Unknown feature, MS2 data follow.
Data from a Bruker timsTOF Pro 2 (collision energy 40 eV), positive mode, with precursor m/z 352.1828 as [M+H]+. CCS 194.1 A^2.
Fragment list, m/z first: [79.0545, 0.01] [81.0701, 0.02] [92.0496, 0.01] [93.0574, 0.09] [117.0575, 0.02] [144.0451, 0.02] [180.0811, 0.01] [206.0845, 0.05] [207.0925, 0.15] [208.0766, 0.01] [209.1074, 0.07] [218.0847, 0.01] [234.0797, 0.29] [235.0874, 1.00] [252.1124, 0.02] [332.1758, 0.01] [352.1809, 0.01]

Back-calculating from [M+H]+, 352.1828 - 1.0073 yields a neutral mass of 351.1755 Da.
Within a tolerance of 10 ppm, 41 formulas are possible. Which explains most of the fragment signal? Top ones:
C18H23F2N3O2 -0.9 ppm, 95%
C19H27FNO2P -2.3 ppm, 99%
C21H22FN3O +2.4 ppm, 100%
C20H27ClFNO -2.8 ppm, 99%
C13H26F5N3S -3.5 ppm, 87%
Chosen: C21H22FN3O. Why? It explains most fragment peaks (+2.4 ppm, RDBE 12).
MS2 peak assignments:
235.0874 C15H11N2O+, loss of C6H12FN
234.0797 C15H10N2O+, loss of C6H13FN
209.1074 C14H13N2+, loss of C7H10FNO
93.0574 C6H7N+, loss of C15H16FN2O
Candidate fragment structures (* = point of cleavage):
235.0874 *C(=O)c1cc2ccccc2n1Cc1ccncc1
234.0797 *C(=O)c1cc2ccccc2n1Cc1ccncc1
209.1074 *c1cc2ccccc2n1Cc1ccncc1
93.0574 *Cc1ccncc1
The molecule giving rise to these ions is c1ccc2c(c1)cc(C(=O)NCCC1(F)CCC1)n2Cc1ccncc1 (C21H22FN3O).
